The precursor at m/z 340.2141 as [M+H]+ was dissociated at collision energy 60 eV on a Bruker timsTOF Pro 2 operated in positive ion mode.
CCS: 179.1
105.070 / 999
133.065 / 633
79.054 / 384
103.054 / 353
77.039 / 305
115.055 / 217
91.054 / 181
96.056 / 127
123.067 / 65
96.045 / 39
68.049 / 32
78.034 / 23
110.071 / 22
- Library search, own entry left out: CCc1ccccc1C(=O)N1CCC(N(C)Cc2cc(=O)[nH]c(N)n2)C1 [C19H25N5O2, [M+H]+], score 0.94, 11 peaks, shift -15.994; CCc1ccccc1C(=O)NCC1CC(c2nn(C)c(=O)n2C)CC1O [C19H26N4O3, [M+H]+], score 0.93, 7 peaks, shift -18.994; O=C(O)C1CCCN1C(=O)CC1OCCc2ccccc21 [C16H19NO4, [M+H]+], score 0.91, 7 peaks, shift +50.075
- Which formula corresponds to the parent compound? C19H25N5O
- Annotated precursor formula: C19H26N5O+
- Can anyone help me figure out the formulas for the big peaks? 133.065 C9H9O+, 105.070 C8H9+, 103.054 C8H7+, 79.054 C6H7+, 77.039 C6H5+
- Assigned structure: CCc1ccccc1C(=O)N1CCC(N(C)Cc2nccc(N)n2)C1
